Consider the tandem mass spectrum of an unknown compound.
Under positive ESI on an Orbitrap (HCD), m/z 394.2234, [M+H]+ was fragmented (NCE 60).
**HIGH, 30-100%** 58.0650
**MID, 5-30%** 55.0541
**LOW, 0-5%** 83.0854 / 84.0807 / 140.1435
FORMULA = C22H27N5O2
SMILES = c1c(-c2cn[nH]c2)ccc(-c2ccc(OC3CC(C)(C)NC(C)(C)C3)nn2)c1O
NAME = Branaplam
